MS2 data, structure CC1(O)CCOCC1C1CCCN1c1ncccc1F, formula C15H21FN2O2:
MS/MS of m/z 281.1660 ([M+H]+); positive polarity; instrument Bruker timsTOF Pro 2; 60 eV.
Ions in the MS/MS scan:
strong (>30%): 96.0248 [C5H3FN+] 165.0824 [C9H10FN2+] 150.0592 [C8H7FN2+]
medium (5-30%): 125.0513 [C6H6FN2+] 123.0355 [C6H4FN2+] 76.0187 [C5H2N+] 163.0669 [C9H8FN2+] 149.0518 [C8H6FN2+] 113.0515 [C5H6FN2+] 145.0764 [C9H9N2+] 136.0562 [C8H7FN+] 137.0518 [C7H6FN2+] 98.0402 [C5H5FN+] 148.0560 [C9H7FN+]
weak (<5%): 77.0390 [C6H5+] 79.0546 [C6H7+]
Collision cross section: 158.4
